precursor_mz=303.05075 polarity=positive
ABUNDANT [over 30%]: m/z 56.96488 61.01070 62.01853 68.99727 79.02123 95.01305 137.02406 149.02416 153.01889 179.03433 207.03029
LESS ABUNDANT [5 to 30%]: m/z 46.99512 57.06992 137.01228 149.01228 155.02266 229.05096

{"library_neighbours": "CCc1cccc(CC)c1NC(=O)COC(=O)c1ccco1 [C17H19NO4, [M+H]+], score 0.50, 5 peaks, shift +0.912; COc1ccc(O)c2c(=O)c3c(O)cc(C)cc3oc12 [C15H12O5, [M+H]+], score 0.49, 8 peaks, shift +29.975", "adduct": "[M+H]+", "candidate_formulas": "C13H10ClF3N2O (+0.3 ppm), C9H16Cl2N2O5 (-0.5 ppm), C16H6N4O3 (-1.7 ppm), C15H10O7 (+2.7 ppm), C9H11F4N2O3P (-2.9 ppm); 37 CHNOPSFCl formulas within 5 ppm", "formula": "C15H10O7", "fragments": "179.03433 C9H7O4+; 153.01889 C7H5O4+; 149.02416 C8H5O3+", "rdbe": "11", "class": "Flavonoids", "smiles": "o1c(-c2c(O)cccc2O)c(O)c(=O)c2c(O)cc(O)cc12", "name": "Viscidulin I", "instrument": "Orbitrap ID-X", "collision_energy": "NCE 60"}
